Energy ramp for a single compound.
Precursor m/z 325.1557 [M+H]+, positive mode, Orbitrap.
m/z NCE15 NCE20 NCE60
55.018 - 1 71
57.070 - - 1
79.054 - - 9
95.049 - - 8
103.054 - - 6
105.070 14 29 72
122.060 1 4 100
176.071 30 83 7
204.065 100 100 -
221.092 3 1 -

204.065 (C11H10NO3+) rules the low-energy spectrum, and 122.060 (C7H8NO+) rules the high-energy one.
1. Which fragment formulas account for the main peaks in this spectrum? 204.065 C11H10NO3+, 176.071 C10H10NO2+, 122.060 C7H8NO+, 105.070 C8H9+, 55.018 C3H3O+
2. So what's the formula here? C19H20N2O3
3. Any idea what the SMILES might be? CC(NC(=O)CN1C(=O)CCOc2ccccc21)c1ccccc1
